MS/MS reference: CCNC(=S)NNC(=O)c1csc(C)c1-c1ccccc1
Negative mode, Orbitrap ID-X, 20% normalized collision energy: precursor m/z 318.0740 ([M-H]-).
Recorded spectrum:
| m/z | rel. int. | ion |
|---|---|---|
| 231.0585 | 100 | C12H11N2OS- |
| 318.0727 | 43 | C15H16N3OS2- |
| 101.0172 | 9 | C3H5N2S- |
| 273.0150 | 9 | C13H9N2OS2- |
| 284.0851 | 8 |  |
| 57.9750 | 3 | CNS- |
